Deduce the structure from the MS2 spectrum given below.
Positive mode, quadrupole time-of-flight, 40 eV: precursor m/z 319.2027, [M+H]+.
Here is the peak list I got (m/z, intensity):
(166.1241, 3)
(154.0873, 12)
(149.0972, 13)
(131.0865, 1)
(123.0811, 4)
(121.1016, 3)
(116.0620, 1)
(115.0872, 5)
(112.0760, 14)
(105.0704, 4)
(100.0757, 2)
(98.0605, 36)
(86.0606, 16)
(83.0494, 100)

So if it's [M+H]+, the molecule itself is 319.2027 - 1.0073 = 318.1954 Da.
The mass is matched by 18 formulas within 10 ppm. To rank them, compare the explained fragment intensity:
C18H26N2O3 +3.4 ppm, 100%
C11H26N8OS +1.2 ppm, 99%
C12H27N6O2P +6.6 ppm, 99%
Equal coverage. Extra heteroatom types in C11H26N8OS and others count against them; C18H26N2O3 stands (+3.4 ppm, RDBE 7).
Can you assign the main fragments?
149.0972 C10H13O+, loss of C8H14N2O2
112.0760 C6H10NO+, loss of C12H17NO2
98.0605 C5H8NO+, loss of C13H19NO2
86.0606 C4H8NO+, loss of C14H19NO2
83.0494 C5H7O+, loss of C13H20N2O2
Our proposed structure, c1(C)cc(C)cc(OCCNC(=O)CCNC(=O)C2CC2C)c1, matches the formula C18H26N2O3.
